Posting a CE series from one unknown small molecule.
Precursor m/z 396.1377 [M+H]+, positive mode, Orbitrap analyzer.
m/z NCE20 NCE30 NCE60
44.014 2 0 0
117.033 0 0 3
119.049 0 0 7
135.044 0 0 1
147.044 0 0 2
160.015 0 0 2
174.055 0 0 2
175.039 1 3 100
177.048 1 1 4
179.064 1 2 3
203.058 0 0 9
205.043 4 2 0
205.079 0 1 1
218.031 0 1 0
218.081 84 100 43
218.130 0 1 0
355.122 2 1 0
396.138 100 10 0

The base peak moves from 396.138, C21H22N3O3S+, at the lowest energy to 175.039, C10H7O3+, at the highest.
1. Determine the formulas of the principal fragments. 218.081 C12H12NO3+, 175.039 C10H7O3+
2. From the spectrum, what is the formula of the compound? C21H21N3O3S
3. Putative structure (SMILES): COc1cccc2cc(C(=O)NCCn3nc(C)c(-c4ccsc4)c3C)oc12
